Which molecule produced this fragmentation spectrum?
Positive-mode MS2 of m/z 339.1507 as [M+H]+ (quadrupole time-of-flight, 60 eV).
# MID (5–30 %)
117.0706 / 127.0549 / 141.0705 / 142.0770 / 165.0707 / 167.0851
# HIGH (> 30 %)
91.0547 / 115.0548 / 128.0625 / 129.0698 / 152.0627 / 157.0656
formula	C20H19FN2O2
smiles	NC(=O)c1cc(NC(=O)C2CC23CCCc2ccccc23)ccc1F
